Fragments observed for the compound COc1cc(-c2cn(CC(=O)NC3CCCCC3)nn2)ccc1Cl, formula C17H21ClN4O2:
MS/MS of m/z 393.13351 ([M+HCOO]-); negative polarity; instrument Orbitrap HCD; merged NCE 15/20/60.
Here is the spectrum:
| m/z | rel. int. |
| ----- | ----- |
| 347.12790 | 100 |
| 319.12147 | 88 |
| 44.99784 | 39 |
| 164.99869 | 18 |
| 180.02229 | 16 |
| 178.00667 | 7 |
| 194.03753 | 3 |
